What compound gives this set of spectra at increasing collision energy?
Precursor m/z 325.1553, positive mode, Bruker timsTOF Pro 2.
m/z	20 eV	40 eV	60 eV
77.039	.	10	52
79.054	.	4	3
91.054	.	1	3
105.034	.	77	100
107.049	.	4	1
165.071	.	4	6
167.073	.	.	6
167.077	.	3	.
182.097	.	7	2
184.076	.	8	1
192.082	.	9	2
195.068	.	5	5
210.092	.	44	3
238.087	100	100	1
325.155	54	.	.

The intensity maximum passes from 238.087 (C15H12NO2+) at low energy to 105.034 (C7H5O+) at high energy.
Question: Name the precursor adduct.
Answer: [M+H]+
Question: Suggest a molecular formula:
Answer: C19H20N2O3
Question: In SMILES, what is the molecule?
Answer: COC1CN(C(=O)c2ccc(C)c(NC(=O)c3ccccc3)c2)C1
